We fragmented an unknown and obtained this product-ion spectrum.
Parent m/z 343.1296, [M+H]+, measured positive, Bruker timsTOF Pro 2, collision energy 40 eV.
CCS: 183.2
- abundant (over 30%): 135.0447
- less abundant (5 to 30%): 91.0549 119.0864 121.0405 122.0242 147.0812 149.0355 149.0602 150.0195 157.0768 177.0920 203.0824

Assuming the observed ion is [M+H]+, M is 343.1296 - 1.0073 = 342.1223 Da.
Candidates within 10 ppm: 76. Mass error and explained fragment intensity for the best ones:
C11H18N8O3S +0.2 ppm, 100%
C15H19FN2O6 -1.1 ppm, 100%
C18H18N2O5 +2.2 ppm, 100%
C13H19ClN6O3 +4.7 ppm, 100%
Candidate C18H18N2O5 preferred (+2.2 ppm, RDBE 11); candidates such as C11H18N8O3S achieve the same coverage only with more heteroatom kinds.
Breaking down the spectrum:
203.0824 C11H11N2O2+, loss of C7H8O3
177.0920 C11H13O2+, loss of C7H6N2O3
157.0768 C10H9N2+, loss of C8H10O5
149.0602 C9H9O2+, loss of C9H10N2O3
149.0355 C7H5N2O2+, loss of C11H14O3
147.0812 C10H11O+, loss of C8H8N2O4
122.0242 C6H4NO2+, loss of C12H15NO3
121.0405 C6H5N2O+, loss of C12H14O4
119.0864 C9H11+, loss of C9H8N2O5
Note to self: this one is CC(C)(CNC(=O)c1cccc(C(=O)O)n1)c1ccc2c(c1)OCO2, C18H18N2O5.
